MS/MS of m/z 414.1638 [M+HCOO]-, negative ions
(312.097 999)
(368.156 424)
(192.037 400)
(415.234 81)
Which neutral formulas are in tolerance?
C18H22F3N3O2 (-2.2 ppm), C10H24ClF4N7O (-3.0 ppm), C10H23F4N5O5 (+5.6 ppm); 64 CHNOPSFCl formulas within 10 ppm
Q: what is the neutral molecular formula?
C18H22F3N3O2
In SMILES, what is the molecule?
Cc1ccc(CNC(=O)c2cnn(CC(F)(F)F)c2)c(OC(C)(C)C)c1
Can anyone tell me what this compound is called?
N-{[2-(tert-butoxy)-4-methylphenyl]methyl}-1-(2,2,2-trifluoroethyl)-1H-pyrazole-4-carboxamide
MS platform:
Bruker timsTOF Pro 2
CE:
stepped 20/40 eV
CCS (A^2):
199.1
